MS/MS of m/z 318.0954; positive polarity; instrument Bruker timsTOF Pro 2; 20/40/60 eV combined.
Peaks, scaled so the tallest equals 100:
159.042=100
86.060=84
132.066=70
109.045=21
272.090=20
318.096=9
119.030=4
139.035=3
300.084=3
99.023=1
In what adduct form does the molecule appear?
[M+H]+
Anyone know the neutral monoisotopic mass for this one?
317.0875
Which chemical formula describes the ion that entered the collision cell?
C14H15F3NO4+
The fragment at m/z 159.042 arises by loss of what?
C6H9NO4
Which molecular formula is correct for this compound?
C14H14F3NO4
2D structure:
O=C(O)C1COCCN1C(=O)Cc1cccc(C(F)(F)F)c1
What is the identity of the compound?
4-{2-[3-(trifluoromethyl)phenyl]acetyl}morpholine-3-carboxylic acid
